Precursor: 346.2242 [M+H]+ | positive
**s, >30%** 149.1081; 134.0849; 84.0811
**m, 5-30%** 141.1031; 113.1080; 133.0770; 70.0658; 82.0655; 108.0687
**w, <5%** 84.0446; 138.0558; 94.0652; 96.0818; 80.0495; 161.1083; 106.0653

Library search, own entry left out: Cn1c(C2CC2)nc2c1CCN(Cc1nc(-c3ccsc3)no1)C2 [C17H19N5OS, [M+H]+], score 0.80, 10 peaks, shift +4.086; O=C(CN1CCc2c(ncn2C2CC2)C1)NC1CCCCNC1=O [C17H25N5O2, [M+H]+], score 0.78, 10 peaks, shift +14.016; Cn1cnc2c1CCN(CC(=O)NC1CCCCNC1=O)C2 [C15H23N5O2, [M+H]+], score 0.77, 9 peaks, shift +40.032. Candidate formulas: C10H29ClFN9O (+0.5 ppm), C18H27N5O2 (+1.3 ppm), C16H32N3O3P (-3.5 ppm), C16H26F3N5 (+8.4 ppm), C10H28FN7O5 (+9.6 ppm); 19 CHNOPSFCl formulas within 10 ppm. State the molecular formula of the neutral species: C18H27N5O2. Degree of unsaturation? 8. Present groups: amide, lactam, tertiary amine, imidazole. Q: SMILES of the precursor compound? C1CCNC(=O)C(NC(=O)CN2CCc3c(nc(C4CC4)n3C)C2)C1. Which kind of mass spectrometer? Bruker timsTOF Pro 2. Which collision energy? 60 eV. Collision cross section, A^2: 178.5.
